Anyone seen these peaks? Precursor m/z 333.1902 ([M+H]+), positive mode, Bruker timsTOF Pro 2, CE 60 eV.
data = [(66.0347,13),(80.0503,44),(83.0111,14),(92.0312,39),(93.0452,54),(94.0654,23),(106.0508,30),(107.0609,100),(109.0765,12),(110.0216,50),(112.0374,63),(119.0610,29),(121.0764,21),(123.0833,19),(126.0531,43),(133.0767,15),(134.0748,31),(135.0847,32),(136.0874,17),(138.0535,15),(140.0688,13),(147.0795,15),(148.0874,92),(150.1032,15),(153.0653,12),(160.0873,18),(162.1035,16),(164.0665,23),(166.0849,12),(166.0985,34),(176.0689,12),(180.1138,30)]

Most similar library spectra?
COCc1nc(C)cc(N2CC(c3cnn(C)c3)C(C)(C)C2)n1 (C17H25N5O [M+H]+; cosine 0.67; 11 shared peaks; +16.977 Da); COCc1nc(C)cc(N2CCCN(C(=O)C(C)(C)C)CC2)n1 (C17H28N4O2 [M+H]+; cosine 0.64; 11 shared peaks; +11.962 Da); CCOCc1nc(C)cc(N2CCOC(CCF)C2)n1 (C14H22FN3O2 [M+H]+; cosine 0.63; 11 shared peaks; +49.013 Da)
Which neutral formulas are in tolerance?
C15H23F3N4O (+1.6 ppm), C10H26F2N6O2S (+7.0 ppm), C15H28F4OS (+9.7 ppm); 29 CHNOPSFCl formulas within 10 ppm
Molecular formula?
C15H23F3N4O
Major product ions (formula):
148.0874 C8H10N3+; 112.0374 C3H5F3N+; 110.0216 C3H3F3N+; 107.0609 C6H7N2+; 93.0452 C5H5N2+
Enter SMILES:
COCc1nc(C)cc(N2CCN(CC(F)(F)F)CC(C)C2)n1
